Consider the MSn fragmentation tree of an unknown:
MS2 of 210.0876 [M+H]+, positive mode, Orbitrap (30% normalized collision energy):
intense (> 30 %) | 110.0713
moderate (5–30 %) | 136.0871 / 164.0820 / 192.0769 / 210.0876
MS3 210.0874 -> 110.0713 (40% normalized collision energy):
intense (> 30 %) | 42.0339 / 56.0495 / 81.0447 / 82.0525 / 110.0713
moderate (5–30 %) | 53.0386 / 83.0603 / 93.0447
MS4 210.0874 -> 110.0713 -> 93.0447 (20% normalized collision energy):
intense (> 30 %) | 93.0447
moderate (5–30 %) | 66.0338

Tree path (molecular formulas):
C9H12N3O3+ -(C4H4O3)-> C5H8N3+ -(H3N)-> C5H5N2+
FORMULA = C9H11N3O3
SMILES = Cn1ccc(N2CC(C(=O)O)CC2=O)n1
NAME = 1-(1-methyl-1H-pyrazol-3-yl)-5-oxopyrrolidine-3-carboxylic acid
